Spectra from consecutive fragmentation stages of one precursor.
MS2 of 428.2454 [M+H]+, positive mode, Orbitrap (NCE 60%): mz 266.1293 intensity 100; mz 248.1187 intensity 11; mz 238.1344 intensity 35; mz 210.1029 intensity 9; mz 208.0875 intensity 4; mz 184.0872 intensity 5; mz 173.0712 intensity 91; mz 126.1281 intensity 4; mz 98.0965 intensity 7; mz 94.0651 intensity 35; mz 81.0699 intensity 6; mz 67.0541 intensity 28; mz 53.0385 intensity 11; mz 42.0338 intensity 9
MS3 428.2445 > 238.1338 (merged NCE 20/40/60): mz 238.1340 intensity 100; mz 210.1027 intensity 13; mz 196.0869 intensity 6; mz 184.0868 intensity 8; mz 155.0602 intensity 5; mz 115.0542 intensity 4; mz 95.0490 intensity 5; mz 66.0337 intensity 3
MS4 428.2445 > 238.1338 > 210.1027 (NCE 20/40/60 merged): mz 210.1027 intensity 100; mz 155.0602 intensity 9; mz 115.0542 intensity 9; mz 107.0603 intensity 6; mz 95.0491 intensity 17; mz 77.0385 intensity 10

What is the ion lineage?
C26H30N5O+ -(C11H14N2O)-> C15H16N3+ -(C2H4)-> C13H12N3+
1. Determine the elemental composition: C26H29N5O
2. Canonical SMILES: O=C(C1CCCN(c2ccc(-c3ccccc3)nn2)C1)N1CCN(c2ccccc2)CC1
